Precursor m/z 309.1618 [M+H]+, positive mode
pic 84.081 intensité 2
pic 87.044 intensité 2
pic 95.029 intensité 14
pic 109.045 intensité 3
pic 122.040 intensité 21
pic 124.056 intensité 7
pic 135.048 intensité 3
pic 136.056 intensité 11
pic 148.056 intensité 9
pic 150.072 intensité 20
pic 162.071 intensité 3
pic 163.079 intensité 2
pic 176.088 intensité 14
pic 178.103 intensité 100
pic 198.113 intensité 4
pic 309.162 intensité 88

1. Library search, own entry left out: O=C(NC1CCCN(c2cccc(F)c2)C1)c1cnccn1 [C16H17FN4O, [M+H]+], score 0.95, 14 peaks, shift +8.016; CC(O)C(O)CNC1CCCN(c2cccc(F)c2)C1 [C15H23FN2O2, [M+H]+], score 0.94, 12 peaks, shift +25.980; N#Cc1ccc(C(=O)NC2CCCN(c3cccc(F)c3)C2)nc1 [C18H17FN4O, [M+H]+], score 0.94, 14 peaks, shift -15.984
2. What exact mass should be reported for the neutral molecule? 308.1536
3. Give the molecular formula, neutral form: C16H21FN2O3
4. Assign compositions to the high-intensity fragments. 178.103 C11H13FN+; 176.088 C11H11FN+; 150.072 C9H9FN+; 122.040 C7H5FN+; 95.029 C6H4F+
5. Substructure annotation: amide, aniline nitrogen, benzene ring, piperidine, aryl fluoride
6. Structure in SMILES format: O=C(NC1CCCN(c2cccc(F)c2)C1)C1COCCO1
7. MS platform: Bruker timsTOF Pro 2
8. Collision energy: 20/40/60 eV combined
9. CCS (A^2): 171.8
